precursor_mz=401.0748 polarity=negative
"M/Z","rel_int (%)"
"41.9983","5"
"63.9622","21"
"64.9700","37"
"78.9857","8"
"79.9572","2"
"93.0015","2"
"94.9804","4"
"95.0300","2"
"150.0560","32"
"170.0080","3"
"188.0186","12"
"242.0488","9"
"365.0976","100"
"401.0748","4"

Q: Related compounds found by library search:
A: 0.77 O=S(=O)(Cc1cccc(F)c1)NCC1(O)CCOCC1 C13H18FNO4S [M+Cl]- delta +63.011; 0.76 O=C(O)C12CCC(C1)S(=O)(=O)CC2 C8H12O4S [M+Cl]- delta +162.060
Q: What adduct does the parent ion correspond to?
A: [M+Cl]-
Q: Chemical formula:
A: C17H19FN2O4S
Q: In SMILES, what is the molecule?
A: C(CS(=O)(=O)NCc1ccc(F)cc1)NC(=O)c1cccc(OC)c1
Q: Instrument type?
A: Orbitrap ID-X
Q: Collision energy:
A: merged NCE 15/20/60
